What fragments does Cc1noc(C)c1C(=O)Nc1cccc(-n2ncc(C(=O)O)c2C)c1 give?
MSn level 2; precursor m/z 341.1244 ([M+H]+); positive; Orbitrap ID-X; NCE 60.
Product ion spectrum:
{"ms2": [[43.0180,20],[54.0339,13,"C3H4N+"],[55.0179,3],[82.0289,100,"C4H4NO+"],[124.0398,13,"C6H6NO2+"],[142.0506,14],[226.0623,4]]}
